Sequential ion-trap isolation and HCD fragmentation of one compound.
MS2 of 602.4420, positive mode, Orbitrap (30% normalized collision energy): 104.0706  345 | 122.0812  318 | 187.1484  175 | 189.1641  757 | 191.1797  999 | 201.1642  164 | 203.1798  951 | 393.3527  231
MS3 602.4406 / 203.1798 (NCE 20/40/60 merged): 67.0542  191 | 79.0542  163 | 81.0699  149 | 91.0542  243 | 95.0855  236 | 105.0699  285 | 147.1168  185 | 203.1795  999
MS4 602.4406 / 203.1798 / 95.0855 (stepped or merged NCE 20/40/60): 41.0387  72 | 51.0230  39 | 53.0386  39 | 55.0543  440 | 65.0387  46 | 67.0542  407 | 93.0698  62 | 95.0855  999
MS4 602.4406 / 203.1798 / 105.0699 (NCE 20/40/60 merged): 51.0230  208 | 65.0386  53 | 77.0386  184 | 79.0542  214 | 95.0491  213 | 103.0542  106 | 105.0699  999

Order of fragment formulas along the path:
C36H60NO6+, minus C21H37NO6 gives C15H23+, minus C8H12 gives C7H11+
C36H60NO6+, minus C21H37NO6 gives C15H23+, minus C7H14 gives C8H9+
- Selected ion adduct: [M+H]+
- Top-ranked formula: C36H59NO6
- Compound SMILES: C=C(C)C1CCC2(C(=O)OCC(N)(CO)CO)CCC3(C)C(CCC4C5(C)CCC(OC(C)=O)C(C)(C)C5CCC43C)C12
